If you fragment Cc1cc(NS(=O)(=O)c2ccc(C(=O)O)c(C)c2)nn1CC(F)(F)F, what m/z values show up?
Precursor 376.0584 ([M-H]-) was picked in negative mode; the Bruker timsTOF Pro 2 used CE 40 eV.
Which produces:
- Intense [> 30 %]: 155.017	312.064
- Moderate [5–30 %]: 91.056	106.041	154.009	158.053	292.056
- Faint [≤ 5 %]: 107.051	138.047	143.061	170.028	181.077	195.024	208.088
